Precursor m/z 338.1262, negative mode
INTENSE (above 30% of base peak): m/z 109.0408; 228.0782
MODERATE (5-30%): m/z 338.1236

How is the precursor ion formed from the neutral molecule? [M-H]-
Formulas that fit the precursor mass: C16H25Cl2F2N (+0.8 ppm), C17H17N5O3 (+1.0 ppm), C17H25NO2S2 (+2.4 ppm), C12H17F4N5O2 (+4.8 ppm); 24 CHNOPSFCl formulas within 5 ppm
Give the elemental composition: C17H17N5O3
Q: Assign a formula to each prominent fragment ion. 228.0782 C12H10N3O2-; 109.0408 C5H5N2O-
Inferred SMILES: Cc1nccc(OC2CCN(C(=O)c3cc(-c4ccco4)[nH]n3)C2)n1
MS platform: Orbitrap ID-X
Which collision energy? 20% (normalized)
